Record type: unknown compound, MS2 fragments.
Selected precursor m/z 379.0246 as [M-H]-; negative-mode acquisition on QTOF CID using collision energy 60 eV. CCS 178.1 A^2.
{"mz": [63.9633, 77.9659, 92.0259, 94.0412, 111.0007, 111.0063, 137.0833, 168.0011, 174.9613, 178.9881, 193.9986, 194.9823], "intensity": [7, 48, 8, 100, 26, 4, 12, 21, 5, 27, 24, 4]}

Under [M-H]-, neutral M equals 379.0246 + 1.0073 = 380.0319 Da.
206 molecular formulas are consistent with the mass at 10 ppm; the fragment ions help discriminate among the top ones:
C12H12F3N4O3PS -0.3 ppm, 100%
C13H12ClF3N4O2S -0.7 ppm, 100%
C13H14F2N2O5S2 +1.7 ppm, 100%
C12H13FN2O9S -1.8 ppm, 100%
C14H16ClF2N2O2PS -2.1 ppm, 100%
Product-ion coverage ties C13H12ClF3N4O2S with C13H14F2N2O5S2; formula assigned as C13H12ClF3N4O2S (-0.7 ppm, RDBE 8).
Diagnostic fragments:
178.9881 C7H3ClF3-, loss of C6H8N4O2S
137.0833 C6H9N4-, loss of C7H2ClF3O2S
111.0007 C6H4Cl-, loss of C7H7F3N4O2S
94.0412 C4H4N3-, loss of C9H7ClF3NO2S
77.9659 NO2S-, loss of C13H11ClF3N3
These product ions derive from O=S(=O)(NCCNc1ncccn1)c1ccc(Cl)cc1C(F)(F)F, molecular formula C13H12ClF3N4O2S.
